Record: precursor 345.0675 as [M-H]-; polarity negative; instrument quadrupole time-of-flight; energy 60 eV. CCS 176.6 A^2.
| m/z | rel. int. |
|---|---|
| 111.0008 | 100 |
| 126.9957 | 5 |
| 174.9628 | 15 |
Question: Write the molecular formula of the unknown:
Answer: C14H19ClN2O4S
Question: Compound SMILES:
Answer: CC1(NC(=O)C(CO)NS(=O)(=O)c2ccc(Cl)cc2)CCC1
Question: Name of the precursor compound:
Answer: 2-(4-chlorobenzenesulfonamido)-3-hydroxy-N-(1-methylcyclobutyl)propanamide
